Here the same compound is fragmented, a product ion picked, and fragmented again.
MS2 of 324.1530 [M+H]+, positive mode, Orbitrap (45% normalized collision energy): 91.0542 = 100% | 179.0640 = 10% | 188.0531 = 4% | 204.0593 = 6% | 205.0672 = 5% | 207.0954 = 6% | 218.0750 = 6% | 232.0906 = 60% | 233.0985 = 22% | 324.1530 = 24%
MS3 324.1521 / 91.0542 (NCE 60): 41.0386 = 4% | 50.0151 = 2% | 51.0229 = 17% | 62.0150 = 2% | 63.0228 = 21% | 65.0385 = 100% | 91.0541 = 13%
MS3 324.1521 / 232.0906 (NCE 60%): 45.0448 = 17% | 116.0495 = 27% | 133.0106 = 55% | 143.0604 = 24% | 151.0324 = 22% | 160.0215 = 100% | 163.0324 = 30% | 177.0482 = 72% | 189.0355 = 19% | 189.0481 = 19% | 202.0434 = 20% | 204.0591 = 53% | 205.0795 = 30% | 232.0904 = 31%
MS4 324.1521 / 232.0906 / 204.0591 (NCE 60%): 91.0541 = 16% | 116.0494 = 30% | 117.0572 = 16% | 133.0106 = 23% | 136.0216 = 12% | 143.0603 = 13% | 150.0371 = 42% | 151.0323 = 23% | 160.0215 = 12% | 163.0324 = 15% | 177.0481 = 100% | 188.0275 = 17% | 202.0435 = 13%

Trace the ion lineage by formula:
C19H22N3S+, minus C12H15N3S gives C7H7+
C19H22N3S+, minus C7H8 gives C12H14N3S+, minus C2H4 gives C10H10N3S+
1. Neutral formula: C19H21N3S
2. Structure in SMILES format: CCN(Cc1ccccc1)c1ncnc2sc3c(c12)CCCC3
